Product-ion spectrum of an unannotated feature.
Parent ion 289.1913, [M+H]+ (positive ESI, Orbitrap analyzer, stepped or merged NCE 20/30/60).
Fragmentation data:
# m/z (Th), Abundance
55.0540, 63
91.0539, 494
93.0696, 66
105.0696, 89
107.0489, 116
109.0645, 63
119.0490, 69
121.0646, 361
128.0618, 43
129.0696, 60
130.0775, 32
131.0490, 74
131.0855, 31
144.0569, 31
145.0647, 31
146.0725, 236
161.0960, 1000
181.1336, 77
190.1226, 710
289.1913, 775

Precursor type [M+H]+; M(neutral) = 289.1913 - 1.0073 = 288.1840 Da.
Mass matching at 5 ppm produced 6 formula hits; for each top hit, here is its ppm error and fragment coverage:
C17H24N2O2 +0.9 ppm, 100%
C10H24N8S -1.5 ppm, 20%
C7H22F2N8O2 +2.2 ppm, 17%
C14H25FN2O3 -3.1 ppm, 7%
C12H25ClN6 +3.8 ppm, 23%
The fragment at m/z 181.1336 argues against C12H25ClN6, since only C17H24N2O2 gives a fit, namely C10H17N2O+.
Record: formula C17H24N2O2; mass accuracy +0.9 ppm; RDBE 7; chosen by fragment support.
Major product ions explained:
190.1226 C12H16NO+, loss of C5H9NO
161.0960 C11H13O+, loss of C6H12N2O
146.0725 C10H10O+, loss of C7H15N2O
121.0646 C8H9O+, loss of C9H16N2O
91.0539 C7H7+, loss of C10H18N2O2; benzyl/tropylium
Substructure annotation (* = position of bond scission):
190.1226 *CN1CCCC1c1ccccc1OC
161.0960 *CCCC(*)c1ccccc1OC
146.0725 *CCC(*)c1ccccc1OC
121.0646 *C(*)c1ccccc1OC
With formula C17H24N2O2, the structure that explains the spectrum is COc1ccccc1C1CCCN1CC(=O)NCC1CC1.
